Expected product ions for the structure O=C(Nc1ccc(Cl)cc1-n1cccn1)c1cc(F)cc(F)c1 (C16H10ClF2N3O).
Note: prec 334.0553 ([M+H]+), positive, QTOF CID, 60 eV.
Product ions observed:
113.021|100; 141.018|58; 131.061|10; 104.051|7; 131.031|4; 99.000|3; 158.072|3; 166.030|3; 202.047|3; 77.039|2
Ion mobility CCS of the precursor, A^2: 180.3
